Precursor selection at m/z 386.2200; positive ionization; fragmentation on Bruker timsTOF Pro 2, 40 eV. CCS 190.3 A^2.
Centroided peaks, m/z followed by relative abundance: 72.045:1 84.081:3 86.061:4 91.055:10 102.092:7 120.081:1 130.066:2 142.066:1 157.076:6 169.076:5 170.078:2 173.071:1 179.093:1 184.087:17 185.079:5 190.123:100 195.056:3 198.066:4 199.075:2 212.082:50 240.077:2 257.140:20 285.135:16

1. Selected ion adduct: [M+H]+
2. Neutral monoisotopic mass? 385.2114
3. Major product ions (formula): 285.135 C15H17N4O2+, 257.140 C14H17N4O+, 212.082 C12H10N3O+, 190.123 C12H16NO+, 184.087 C11H10N3+
4. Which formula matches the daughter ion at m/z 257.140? C14H17N4O+
5. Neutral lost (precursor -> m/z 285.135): C5H11NO
6. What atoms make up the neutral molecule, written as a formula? C20H27N5O3
7. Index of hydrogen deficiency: 10
8. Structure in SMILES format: CN(C)C(=O)Cn1cc(NC(=O)C(c2ccccc2)N2CCC(O)CC2)cn1
9. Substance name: 2-{4-[2-(4-hydroxypiperidin-1-yl)-2-phenylacetamido]-1H-pyrazol-1-yl}-N,N-dimethylacetamide
